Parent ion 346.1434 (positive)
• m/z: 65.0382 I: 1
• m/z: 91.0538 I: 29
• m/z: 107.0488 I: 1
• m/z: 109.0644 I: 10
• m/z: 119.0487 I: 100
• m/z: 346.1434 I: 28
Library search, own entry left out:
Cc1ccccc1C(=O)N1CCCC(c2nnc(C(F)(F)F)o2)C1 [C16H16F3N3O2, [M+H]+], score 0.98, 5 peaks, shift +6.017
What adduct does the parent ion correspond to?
[M+H]+
If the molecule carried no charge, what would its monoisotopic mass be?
345.1365
Best-fit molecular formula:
C22H19NO3
Identify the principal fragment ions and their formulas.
119.0487 C8H7O+, 109.0644 C7H9O+, 91.0538 C7H7+
Putative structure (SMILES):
Cc1ccccc1C(=O)Nc1ccc(OC(=O)c2ccccc2C)cc1
Instrument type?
Orbitrap ID-X
CE:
stepped or merged NCE 20/30/60
